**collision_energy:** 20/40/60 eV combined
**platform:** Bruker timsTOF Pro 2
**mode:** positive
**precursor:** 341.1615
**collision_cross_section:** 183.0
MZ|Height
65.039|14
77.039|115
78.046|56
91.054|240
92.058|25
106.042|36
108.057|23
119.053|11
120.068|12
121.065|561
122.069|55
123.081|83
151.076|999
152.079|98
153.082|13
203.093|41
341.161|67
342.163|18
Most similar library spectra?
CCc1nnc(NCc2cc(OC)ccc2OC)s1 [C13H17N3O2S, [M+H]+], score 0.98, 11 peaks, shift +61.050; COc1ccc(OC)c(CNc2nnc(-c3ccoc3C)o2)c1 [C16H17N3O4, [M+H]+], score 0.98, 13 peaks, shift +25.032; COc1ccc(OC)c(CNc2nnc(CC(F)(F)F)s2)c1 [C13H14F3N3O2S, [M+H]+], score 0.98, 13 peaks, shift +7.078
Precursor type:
[M+H]+
Formula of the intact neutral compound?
C18H20N4O3
Is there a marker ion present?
91.054 = benzyl/tropylium; 77.039 = phenyl
Structure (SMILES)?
COc1ccc(OC)c(CN(C)c2cc(-c3nc(C)no3)ccn2)c1
